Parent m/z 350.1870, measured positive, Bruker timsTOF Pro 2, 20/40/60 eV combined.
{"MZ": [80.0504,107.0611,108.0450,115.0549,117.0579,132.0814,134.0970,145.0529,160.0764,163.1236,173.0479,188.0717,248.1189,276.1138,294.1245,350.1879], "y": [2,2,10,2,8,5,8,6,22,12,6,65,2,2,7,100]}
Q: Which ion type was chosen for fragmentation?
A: [M+H]+
Q: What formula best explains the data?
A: C21H23N3O2
Q: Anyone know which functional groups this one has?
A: amide, lactam, benzene ring, pyridine
Q: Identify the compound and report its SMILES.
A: CC1(C)C(=O)Nc2ccc(C(=O)N3CC(C)(C)C3c3cccnc3)cc21
